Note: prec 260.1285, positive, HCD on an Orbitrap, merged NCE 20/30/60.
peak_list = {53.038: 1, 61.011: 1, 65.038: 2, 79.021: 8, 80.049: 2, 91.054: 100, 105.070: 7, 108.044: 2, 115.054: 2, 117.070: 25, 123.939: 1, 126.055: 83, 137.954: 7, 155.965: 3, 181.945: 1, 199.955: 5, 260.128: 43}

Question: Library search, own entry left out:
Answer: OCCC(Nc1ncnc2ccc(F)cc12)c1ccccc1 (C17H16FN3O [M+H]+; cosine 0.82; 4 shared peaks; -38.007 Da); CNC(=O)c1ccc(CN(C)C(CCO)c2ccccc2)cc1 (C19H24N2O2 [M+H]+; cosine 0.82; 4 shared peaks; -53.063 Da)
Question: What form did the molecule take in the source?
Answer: [M+H]+
Question: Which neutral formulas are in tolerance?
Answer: C8H17N7OS (-1.2 ppm), C15H17NO3 (+1.5 ppm), C10H20F3NOS (-2.1 ppm), C10H18ClN5O (+4.8 ppm); 8 CHNOPSFCl formulas within 5 ppm
Question: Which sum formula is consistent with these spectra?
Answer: C15H17NO3
Question: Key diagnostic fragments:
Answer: 91.054 = benzyl/tropylium
Question: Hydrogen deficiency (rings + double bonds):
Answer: 8
Question: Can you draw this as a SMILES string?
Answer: Cc1c(O)c(=O)ccn1C(CO)Cc1ccccc1
